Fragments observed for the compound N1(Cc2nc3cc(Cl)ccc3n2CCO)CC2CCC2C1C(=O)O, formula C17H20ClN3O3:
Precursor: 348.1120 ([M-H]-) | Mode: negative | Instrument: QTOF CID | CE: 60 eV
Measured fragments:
major (30-100%): 151.0069, 164.0148, 165.0222. moderate (5-30%): 115.0299, 129.0462, 135.9956, 176.0025, 177.0229, 230.0493, 260.0973. minor (0-5%): 111.0004, 179.0392, 216.0319, 232.0649.
CCS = 181.9
